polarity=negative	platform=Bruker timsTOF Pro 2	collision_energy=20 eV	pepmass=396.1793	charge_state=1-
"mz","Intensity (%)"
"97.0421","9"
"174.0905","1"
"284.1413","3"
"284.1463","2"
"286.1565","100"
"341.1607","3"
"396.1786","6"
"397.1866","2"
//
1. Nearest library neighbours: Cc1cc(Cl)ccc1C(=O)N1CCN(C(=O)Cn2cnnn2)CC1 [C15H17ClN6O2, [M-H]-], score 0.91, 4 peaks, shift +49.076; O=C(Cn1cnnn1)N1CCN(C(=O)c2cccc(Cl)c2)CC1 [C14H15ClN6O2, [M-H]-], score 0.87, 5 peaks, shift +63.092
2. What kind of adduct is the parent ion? [M-H]-
3. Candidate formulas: C19H23N7O3 (+0.9 ppm), C19H28FN3O3S (+7.6 ppm), C22H24F5N (+9.3 ppm); 77 CHNOPSFCl formulas within 10 ppm
4. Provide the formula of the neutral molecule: C19H23N7O3
5. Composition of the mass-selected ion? C19H22N7O3-
6. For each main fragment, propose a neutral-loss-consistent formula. 286.1565 C16H20N3O2-
7. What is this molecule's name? 1-[(4-{4-[2-(1H-1,2,3,4-tetrazol-1-yl)acetyl]piperazine-1-carbonyl}phenyl)methyl]pyrrolidin-2-one
8. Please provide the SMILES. O=C(Cn1cnnn1)N1CCN(C(=O)c2ccc(CN3CCCC3=O)cc2)CC1
